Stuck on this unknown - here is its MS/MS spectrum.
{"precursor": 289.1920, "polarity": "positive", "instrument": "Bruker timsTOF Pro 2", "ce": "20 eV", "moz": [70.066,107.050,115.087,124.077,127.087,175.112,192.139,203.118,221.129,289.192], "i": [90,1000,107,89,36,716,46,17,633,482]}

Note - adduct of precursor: [M+H]+. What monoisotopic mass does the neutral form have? 288.1838. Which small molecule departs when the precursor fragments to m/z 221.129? C5H8. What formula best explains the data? C17H24N2O2. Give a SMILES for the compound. C1CCNC1C(=O)NCc1ccccc1OC1CCCC1. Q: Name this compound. (2S)-N-{[2-(cyclopentyloxy)phenyl]methyl}pyrrolidine-2-carboxamide.
